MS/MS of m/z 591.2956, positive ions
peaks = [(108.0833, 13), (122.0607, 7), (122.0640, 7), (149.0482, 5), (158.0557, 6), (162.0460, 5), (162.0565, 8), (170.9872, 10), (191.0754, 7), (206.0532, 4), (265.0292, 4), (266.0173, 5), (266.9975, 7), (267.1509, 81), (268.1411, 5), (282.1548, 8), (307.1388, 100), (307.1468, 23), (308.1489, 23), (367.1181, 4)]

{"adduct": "[2M+Na]+", "formula": "C17H20N2O2", "fragments": "267.1509 C17H19N2O+, 162.0565 C9H8NO2+, 122.0607 C7H8NO+", "name": "[2-(1,5-dimethyl-1H-pyrrole-2-carbonyl)-1,2,3,4-tetrahydroisoquinolin-1-yl]methanol", "smiles": "O=C(c1ccc(C)n1C)N1CCc2ccccc2C1CO", "instrument": "Bruker timsTOF Pro 2", "collision_energy": "60 eV", "ccs": "245.4"}
